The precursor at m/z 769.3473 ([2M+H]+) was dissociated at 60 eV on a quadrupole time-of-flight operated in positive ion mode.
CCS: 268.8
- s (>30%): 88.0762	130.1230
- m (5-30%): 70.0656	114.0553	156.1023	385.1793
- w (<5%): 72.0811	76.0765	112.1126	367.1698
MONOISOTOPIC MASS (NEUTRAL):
384.1719
What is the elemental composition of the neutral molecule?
C18H28N2O5S
Propose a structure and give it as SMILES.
COCCS(=O)(=O)c1ccc(CNC(=O)N2CCC(C)OC(C)C2)cc1
Give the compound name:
rac-(2R,7S)-N-{[4-(2-methoxyethanesulfonyl)phenyl]methyl}-2,7-dimethyl-1,4-oxazepane-4-carboxamide
